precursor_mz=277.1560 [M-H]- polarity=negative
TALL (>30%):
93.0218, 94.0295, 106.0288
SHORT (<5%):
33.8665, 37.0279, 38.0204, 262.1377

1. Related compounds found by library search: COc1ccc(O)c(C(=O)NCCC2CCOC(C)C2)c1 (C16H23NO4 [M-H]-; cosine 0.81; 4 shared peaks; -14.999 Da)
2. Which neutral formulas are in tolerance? C15H22N2O3 (+0.8 ppm), C9H23N6O2P (+4.6 ppm), C14H27ClO3 (-5.7 ppm), C13H21F3N2O (+9.6 ppm); 13 CHNOPSFCl formulas within 10 ppm
3. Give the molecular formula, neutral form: C15H22N2O3
4. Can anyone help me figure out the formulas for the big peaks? 106.0288 C6H4NO-; 94.0295 C5H4NO-; 93.0218 C5H3NO-
5. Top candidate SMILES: CCC1(CC)C(NC(=O)c2cncc(O)c2)CC1OC
6. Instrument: Bruker timsTOF Pro 2
7. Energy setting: 60 eV
8. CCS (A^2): 188.0
